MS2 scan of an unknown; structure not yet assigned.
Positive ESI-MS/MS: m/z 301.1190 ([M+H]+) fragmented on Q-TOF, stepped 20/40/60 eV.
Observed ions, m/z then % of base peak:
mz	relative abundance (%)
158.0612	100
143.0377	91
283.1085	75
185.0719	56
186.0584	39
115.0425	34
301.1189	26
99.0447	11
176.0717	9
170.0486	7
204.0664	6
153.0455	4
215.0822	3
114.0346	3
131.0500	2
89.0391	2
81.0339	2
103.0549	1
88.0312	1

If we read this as [M+H]+, the neutral should be 301.1190 - 1.0073 = 300.1117 Da.
Neutral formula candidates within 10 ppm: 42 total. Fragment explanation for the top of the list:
C16H16N2O4 +2.4 ppm, 91%
C14H18F2N2OS +3.1 ppm, 71%
C8H20N4O6S +4.6 ppm, 79%
C10H17N6O3P +5.8 ppm, 90%
C9H13FN8O3 +7.5 ppm, 91%
Tie-break: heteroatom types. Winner C16H16N2O4 (+2.4 ppm, RDBE 10); runner-up C9H13FN8O3 needs more element kinds.
Candidate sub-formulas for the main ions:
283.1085 C16H15N2O3+, loss of water (H2O)
185.0719 C11H9N2O+, loss of C5H8O3
158.0612 C10H8NO+, loss of C6H9NO3
143.0377 C9H5NO+, loss of C7H12NO3
115.0425 C8H5N+, loss of C8H12NO4
Output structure n1c(C(=O)NCC2(C(=O)O)CC2)cc2ccccc2c1OC, formula C16H16N2O4.
